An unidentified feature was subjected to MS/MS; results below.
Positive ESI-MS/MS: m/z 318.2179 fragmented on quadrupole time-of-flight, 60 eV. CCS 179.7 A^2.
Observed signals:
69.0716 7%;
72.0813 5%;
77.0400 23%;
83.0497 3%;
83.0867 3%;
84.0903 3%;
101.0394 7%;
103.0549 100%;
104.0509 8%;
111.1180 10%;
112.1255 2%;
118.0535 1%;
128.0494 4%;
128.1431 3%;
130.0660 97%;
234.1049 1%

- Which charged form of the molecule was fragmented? [M+H]+
- Deduce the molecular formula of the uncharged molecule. C18H27N3O2
- Structure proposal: c1c(C#N)cccc1C(C)NC(=O)NCC(C)(C)C(O)C(C)C
